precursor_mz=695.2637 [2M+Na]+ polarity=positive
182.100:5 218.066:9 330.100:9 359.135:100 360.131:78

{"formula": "C19H17FN4O", "instrument": "Bruker timsTOF Pro 2", "collision_energy": "stepped 20/40/60 eV", "ccs": "251.6"}
